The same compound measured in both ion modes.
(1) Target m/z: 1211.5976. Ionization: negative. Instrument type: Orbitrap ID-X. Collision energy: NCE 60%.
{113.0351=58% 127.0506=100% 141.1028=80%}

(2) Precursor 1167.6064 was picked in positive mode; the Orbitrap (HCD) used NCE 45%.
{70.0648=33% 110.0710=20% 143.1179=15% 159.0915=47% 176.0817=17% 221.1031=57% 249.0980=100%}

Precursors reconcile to 1166.5994 from 1211.5976 as [M+HCOO]-; 1166.5991 from 1167.6064 as [M+H]+.
Q: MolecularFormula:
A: C56H78N16O12
Q: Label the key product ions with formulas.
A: from the [M+HCOO]- precursor, 141.1028 C7H13N2O-; 127.0506 C5H7N2O2-
Q: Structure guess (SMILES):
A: CCNC(=O)C1CCCN1C(=O)C(CCCN=C(N)N)NC(=O)C(CC(C)C)NC(=O)C(C)NC(=O)C(Cc1ccc(O)cc1)NC(=O)C(CO)NC(=O)C(Cc1c[nH]c2ccccc12)NC(=O)C(Cc1cnc[nH]1)NC(=O)C1CCC(=O)N1
Q: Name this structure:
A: Alarelin
